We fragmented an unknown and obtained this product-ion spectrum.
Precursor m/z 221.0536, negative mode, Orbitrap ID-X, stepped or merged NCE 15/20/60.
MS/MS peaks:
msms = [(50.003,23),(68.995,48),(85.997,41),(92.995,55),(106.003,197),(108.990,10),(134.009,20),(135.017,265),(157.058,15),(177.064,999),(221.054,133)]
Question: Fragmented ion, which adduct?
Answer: [M-H]-
Question: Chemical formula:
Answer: C8H9F3N2O2
Question: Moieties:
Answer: carboxylic acid; pyrazole; trifluoromethyl
Question: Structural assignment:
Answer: CC(C)n1ncc(C(=O)O)c1C(F)(F)F
Question: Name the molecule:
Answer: 1-(propan-2-yl)-5-(trifluoromethyl)-1H-pyrazole-4-carboxylic acid
